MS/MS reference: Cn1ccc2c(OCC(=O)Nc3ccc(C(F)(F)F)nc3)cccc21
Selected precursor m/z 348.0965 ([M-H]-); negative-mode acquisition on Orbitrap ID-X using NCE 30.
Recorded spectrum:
BIG PEAKS | 146.0613,162.0174,290.0920
MID-SIZE PEAKS | 161.0334,201.0285,348.0976
SMALL PEAKS | 146.0226
